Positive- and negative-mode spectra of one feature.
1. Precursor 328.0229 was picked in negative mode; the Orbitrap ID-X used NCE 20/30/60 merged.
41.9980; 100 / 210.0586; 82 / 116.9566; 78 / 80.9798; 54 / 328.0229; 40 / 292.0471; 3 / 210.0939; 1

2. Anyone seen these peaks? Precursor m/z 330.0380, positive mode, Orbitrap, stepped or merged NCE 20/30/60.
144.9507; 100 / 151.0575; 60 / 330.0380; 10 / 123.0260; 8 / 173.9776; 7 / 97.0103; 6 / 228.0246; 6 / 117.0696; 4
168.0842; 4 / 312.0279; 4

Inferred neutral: 329.0302 from 328.0229 as [M-H]-, 329.0307 from 330.0380 as [M+H]+
- What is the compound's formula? C14H16ClNO2S2
- Peak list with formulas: from the [M-H]- precursor, 292.0471 C14H14NO2S2-; 210.0586 C10H12NO2S-; 116.9566 C4H2ClS-; 80.9798 C4HS-; 41.9980 CNO-
- What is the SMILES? O=C(NCCC(CCO)c1cccs1)c1ccc(Cl)s1
